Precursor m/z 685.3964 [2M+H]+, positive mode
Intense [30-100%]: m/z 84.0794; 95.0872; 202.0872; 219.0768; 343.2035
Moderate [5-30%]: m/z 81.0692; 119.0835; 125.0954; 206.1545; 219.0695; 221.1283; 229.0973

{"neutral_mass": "342.1943", "formula": "C20H26N2O3", "diagnostic_ions": "84.0794 = tetrahydropyridinium (piperidine type)", "smiles": "O=C(O)c1cccc(NC2CCN(C(=O)C(C3CC3)C3CC3)CC2)c1", "instrument": "Bruker timsTOF Pro 2", "collision_energy": "60 eV", "ccs": "252.2"}
